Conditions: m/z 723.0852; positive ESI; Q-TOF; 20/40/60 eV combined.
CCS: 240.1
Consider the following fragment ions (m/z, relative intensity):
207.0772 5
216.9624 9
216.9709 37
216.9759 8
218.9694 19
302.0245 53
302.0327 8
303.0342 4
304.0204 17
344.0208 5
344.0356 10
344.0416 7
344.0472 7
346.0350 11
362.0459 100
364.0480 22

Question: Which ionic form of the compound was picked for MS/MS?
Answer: [2M+H]+
Question: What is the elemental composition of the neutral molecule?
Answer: C14H16ClNO6S
Question: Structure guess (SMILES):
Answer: c1(Cl)ccc(S(C)(=O)=O)cc1C(=O)N1CCOC(CC(=O)O)C1
